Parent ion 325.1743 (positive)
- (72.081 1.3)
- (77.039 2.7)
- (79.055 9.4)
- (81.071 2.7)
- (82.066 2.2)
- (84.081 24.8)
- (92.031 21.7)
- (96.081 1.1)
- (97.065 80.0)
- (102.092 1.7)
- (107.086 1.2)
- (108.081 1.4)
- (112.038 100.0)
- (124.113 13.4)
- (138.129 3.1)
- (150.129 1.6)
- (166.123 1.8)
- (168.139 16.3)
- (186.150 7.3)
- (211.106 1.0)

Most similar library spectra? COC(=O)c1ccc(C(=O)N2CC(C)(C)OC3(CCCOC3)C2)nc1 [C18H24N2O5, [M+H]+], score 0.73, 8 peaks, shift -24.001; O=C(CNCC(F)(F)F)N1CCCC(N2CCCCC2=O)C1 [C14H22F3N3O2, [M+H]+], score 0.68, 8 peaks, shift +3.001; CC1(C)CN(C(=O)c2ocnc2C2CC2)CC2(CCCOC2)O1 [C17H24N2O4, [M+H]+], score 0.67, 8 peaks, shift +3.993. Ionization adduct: [M+H]+. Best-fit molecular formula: C14H23F3N2O3. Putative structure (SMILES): CC1(C)CN(C(=O)CNCC(F)(F)F)CC2(CCCOC2)O1. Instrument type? Bruker timsTOF Pro 2. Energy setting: 40 eV. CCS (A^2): 169.7.
